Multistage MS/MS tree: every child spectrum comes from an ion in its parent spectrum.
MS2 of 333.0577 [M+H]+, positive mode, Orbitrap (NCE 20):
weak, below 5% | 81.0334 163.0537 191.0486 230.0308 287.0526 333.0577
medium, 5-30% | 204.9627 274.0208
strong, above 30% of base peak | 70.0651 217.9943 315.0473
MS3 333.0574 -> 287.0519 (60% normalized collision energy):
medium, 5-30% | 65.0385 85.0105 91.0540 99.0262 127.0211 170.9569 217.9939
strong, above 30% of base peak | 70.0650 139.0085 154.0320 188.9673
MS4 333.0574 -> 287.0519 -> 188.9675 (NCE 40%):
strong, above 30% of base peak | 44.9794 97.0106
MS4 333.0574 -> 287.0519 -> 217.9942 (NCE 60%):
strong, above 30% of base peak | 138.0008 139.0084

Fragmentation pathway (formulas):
C12H17N2O5S2+ -(CH2O2)-> C11H15N2O3S2+ -(C5H10N2)-> C6H5O3S2+
C12H17N2O5S2+ -(CH2O2)-> C11H15N2O3S2+ -(C4H7N)-> C7H8NO3S2+
{"formula": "C12H16N2O5S2", "smiles": "Cc1csc(C(=O)O)c1S(=O)(=O)N1CCCC1C(=O)NC"}
